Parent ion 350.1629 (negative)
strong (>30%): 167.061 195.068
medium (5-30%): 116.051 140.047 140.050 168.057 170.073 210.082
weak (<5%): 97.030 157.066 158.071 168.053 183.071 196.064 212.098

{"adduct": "[M-H]-", "formula": "C19H21N5O2", "precursor_ion": "C19H20N5O2-", "fragments": "195.068 C11H7N4-", "smiles": "OC1C2CC(CNc3ccc4nnc(-c5ccccc5)n4n3)C(C2)C1O", "instrument": "Bruker timsTOF Pro 2", "collision_energy": "60 eV", "ccs": "185.4"}
